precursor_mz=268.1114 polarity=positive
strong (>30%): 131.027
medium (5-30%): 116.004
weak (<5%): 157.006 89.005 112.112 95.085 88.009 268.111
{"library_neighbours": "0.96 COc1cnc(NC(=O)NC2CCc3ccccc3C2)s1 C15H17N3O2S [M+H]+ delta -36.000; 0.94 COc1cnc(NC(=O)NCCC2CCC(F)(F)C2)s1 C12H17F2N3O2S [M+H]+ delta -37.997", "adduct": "[M+H]+", "neutral_mass": "267.1041", "formula": "C12H17N3O2S", "fragments": "157.006 C5H5N2O2S+; 131.027 C4H7N2OS+; 116.004 C3H4N2OS+", "smiles": "COc1cnc(NC(=O)NCC2CC=CCC2)s1", "instrument": "Orbitrap ID-X", "collision_energy": "NCE 30"}
